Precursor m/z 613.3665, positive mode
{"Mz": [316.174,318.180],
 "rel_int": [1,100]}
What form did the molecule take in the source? [2M+Na]+
Determine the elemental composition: C15H25N3O3
Interpreted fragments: 318.180 C15H25N3NaO3+
Instrument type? Bruker timsTOF Pro 2
Collision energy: 20 eV
CCS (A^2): 247.6
